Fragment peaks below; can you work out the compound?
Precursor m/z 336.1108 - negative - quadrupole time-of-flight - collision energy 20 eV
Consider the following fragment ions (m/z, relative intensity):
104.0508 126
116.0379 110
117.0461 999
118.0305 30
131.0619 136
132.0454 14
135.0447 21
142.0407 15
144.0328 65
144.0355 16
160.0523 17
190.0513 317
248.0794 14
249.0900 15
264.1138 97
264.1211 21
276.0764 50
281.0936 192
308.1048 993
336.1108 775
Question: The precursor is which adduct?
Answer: [M-H]-
Question: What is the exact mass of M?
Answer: 337.1175
Question: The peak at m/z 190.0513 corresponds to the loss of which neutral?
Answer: C7H6N4
Question: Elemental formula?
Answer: C17H15N5O3
Question: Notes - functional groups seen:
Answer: ester, amide, methoxy, benzene ring
Question: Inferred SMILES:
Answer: COC(=O)c1ccc(CNC(=O)c2ccc(-n3cnnn3)cc2)cc1
